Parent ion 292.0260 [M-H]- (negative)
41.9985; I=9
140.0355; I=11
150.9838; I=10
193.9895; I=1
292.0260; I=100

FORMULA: C11H10F3NO3S
NAME: 1-({[4-(trifluoromethyl)thiophen-3-yl]formamido}methyl)cyclopropane-1-carboxylic acid
SMILES: O=C(NCC1(C(=O)O)CC1)c1cscc1C(F)(F)F
INSTRUMENT: Orbitrap ID-X
COLLISION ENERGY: NCE 20%
